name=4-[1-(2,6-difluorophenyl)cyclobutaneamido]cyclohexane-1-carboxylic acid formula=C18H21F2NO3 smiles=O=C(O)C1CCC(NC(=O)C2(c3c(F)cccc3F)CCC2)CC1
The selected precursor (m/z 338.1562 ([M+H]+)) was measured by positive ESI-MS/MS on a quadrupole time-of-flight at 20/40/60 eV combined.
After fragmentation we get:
167.067, 100%
127.036, 99%
126.092, 43%
338.157, 32%
153.052, 14%
81.071, 9%
139.036, 8%
133.045, 5%
